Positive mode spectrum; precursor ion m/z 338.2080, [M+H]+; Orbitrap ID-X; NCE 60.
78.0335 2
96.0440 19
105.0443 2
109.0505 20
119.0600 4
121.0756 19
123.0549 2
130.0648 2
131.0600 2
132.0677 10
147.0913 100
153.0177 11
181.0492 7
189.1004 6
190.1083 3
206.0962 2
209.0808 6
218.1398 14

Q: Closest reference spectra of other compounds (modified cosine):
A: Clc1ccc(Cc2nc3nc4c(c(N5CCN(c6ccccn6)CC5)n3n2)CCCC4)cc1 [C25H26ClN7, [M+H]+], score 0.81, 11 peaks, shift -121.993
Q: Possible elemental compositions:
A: C17H33ClFNS (+0.3 ppm), C18H23N7 (-2.3 ppm), C12H28ClN7O2 (+4.2 ppm); 13 CHNOPSFCl formulas within 5 ppm
Q: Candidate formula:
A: C18H23N7
Q: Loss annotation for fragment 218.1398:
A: C7H8N2
Q: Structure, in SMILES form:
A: C1CN(c2ccccn2)CCN1c1c(CCC)c(C)nc2ncnn12
Q: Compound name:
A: 1-{5-METHYL-6-PROPYL-[1,2,4]TRIAZOLO[1,5-A]PYRIMIDIN-7-YL}-4-(PYRIDIN-2-YL)PIPERAZINE
